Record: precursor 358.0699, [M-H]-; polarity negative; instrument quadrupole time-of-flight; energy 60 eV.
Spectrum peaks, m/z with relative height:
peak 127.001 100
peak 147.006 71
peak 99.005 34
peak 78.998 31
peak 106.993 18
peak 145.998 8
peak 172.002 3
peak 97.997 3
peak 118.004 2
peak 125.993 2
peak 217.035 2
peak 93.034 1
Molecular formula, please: C19H12F3NO3. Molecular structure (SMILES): O=C(Nc1ccccc1Oc1ccccc1)c1cc(F)c(F)c(O)c1F.
